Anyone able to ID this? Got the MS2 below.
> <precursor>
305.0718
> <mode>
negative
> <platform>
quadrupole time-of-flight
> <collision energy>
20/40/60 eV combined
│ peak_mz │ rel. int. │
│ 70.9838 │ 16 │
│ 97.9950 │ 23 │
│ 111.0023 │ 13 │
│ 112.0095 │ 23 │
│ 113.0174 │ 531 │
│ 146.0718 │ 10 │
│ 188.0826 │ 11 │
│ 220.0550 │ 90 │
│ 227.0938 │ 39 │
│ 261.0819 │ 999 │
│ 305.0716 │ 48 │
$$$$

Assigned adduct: [M-H]-. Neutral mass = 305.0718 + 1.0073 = 306.0791 Da.
Filtering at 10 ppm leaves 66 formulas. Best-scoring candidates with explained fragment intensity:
C13H14N4O3S +1.4 ppm, 100%
C10H15FN4O4S -2.4 ppm, 100%
C12H16ClFN2O4 +2.7 ppm, 99%
C11H19N2O4PS -4.0 ppm, 100%
Parsimony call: C13H14N4O3S (+1.4 ppm, RDBE 9) beats C10H15FN4O4S, which covers the fragments equally but needs more heteroatom kinds.
Explained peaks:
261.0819 C12H13N4OS-, loss of carbon dioxide (CO2)
113.0174 C4H5N2S-, loss of C9H8N2O3
So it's OC(=O)c1csc(CNC(=O)c2cnn3c2CCCC3)n1, which fits C13H14N4O3S.
